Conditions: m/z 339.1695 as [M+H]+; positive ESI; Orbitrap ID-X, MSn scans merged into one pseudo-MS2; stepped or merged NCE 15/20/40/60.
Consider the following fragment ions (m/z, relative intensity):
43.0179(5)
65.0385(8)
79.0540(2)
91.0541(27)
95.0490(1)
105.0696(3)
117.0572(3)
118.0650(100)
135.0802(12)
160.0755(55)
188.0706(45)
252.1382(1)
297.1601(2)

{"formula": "C20H22N2O3", "smiles": "C(=O)(NCc1cc(C)cc(OC)c1)C1Cc2ccccc2N1C(C)=O"}
